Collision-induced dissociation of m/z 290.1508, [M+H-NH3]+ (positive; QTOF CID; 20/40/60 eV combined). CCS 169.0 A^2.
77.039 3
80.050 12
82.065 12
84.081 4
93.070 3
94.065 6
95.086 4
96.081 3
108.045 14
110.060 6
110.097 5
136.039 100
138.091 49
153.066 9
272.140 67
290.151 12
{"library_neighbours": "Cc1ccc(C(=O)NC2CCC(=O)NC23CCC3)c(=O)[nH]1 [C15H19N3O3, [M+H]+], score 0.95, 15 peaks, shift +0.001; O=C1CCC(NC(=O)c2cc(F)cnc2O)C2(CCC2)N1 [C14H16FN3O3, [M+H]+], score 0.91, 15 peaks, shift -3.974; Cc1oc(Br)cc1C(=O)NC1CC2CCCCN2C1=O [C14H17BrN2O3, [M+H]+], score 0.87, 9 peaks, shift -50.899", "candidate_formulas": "C12H23FN4O4 (-0.9 ppm), C15H22N4O3 (+2.9 ppm), C14H27ClN2O3 (-3.1 ppm), C14H26O7 (+7.2 ppm); 16 CHNOPSFCl formulas within 10 ppm", "formula": "C15H22N4O3", "neutral_losses": "H2O (water) to 272.140", "diagnostic_ions": "77.039 = phenyl", "smiles": "C1(CNC(=O)NC(C)c2ccc(NC(N)=O)cc2)CCCO1"}
